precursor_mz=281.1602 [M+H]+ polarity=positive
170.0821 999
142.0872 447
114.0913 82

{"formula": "C13H20N4O3", "smiles": "CN(C(=O)CN1CCCCC(O)C1=O)c1ccn(C)n1", "name": "2-(3-hydroxy-2-oxoazepan-1-yl)-N-methyl-N-(1-methyl-1H-pyrazol-3-yl)acetamide", "instrument": "Bruker timsTOF Pro 2", "collision_energy": "20 eV", "ccs": "158.9"}
